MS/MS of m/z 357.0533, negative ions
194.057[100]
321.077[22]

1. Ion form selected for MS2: [M+Cl]-
2. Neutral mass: 322.0833
3. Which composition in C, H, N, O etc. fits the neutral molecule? C14H15ClN4O3
4. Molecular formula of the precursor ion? C14H15Cl2N4O3-
5. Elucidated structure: COCc1cc(=O)n(CC(=O)Nc2ccc(Cl)cc2)c(N)n1
6. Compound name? 2-[2-AMINO-4-(METHOXYMETHYL)-6-OXO-1,6-DIHYDROPYRIMIDIN-1-YL]-N-(4-CHLOROPHENYL)ACETAMIDE
7. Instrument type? Orbitrap ID-X
8. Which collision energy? 15% (normalized)
